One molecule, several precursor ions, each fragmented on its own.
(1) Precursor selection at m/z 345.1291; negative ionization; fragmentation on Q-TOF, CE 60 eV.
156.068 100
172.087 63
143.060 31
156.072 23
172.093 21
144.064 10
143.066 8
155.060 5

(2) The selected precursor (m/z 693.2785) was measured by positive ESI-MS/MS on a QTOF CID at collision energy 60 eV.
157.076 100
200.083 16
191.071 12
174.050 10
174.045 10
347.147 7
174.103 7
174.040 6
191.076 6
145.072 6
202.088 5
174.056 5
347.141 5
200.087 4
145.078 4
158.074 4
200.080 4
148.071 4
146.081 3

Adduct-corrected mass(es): 346.1364 from 345.1291 as [M-H]-; 346.1356 from 693.2785 as [2M+H]+.
FORMULA	C16H16F2N6O
FRAGMENTS	from the [M-H]- precursor, 172.087 C10H10N3-; 155.060 C10H7N2-; 143.060 C9H7N2-
SMILES	O=C(NCc1ncc(-c2ccccc2)[nH]1)Nc1ccn(CC(F)F)n1
